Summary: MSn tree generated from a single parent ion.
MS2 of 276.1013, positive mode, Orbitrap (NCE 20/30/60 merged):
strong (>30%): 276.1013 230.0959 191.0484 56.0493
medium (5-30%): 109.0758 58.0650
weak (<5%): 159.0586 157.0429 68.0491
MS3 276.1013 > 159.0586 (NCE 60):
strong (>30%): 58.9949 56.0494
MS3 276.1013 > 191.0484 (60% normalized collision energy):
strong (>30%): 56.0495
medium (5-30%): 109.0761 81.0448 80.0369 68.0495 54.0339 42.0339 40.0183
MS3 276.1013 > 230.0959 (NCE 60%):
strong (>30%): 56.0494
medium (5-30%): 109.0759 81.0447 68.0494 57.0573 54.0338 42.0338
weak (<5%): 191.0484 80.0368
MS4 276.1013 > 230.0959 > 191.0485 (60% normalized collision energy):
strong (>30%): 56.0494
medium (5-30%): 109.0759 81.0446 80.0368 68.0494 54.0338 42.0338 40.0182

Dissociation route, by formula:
C10H18N3O4S+ -(CH2O2)-> C9H16N3O2S+
{"adduct": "[M+H]+", "formula": "C10H17N3O4S", "smiles": "OC(=O)C(C)N(C)S(=O)(=O)c1cn(CC)c(C)n1"}
